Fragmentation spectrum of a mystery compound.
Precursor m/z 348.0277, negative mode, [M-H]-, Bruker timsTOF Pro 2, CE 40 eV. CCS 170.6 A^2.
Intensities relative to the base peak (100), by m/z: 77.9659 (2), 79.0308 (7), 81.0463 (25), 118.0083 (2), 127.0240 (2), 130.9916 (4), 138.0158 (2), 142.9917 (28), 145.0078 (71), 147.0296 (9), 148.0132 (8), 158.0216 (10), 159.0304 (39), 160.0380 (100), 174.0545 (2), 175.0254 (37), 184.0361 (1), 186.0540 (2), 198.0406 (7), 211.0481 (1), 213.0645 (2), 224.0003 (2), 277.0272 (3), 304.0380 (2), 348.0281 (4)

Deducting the [M-H]- adduct from the precursor gives 348.0277 + 1.0073 = 349.0350 Da.
Taking C12H10F3N3O4S from the 118 candidates at 10 ppm (+1.6 ppm error, RDBE 8).
Major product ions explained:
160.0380 C7H5F3N-, loss of C5H4N2O4S
158.0216 C7H3F3N-, loss of C5H6N2O4S
145.0078 C4H5N2O2S-, loss of C8H4F3NO2
142.9917 C4H3N2O2S-, loss of C8H6F3NO2
130.9916 C3H3N2O2S-, loss of C9H6F3NO2
81.0463 C4H5N2-, loss of C8H4F3NO4S
Annotated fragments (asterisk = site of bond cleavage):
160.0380 *Nc1cc(*)cc(C(F)(F)F)c1
158.0216 *Nc1cc(*)cc(C(F)(F)F)c1
145.0078 *S(=O)(=O)c1cnn(C)c1
142.9917 *S(=O)(=O)c1cnn(C)c1
Formula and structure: C12H10F3N3O4S; S(=O)(=O)(Nc1cc(C(=O)O)cc(C(F)(F)F)c1)c1cnn(C)c1
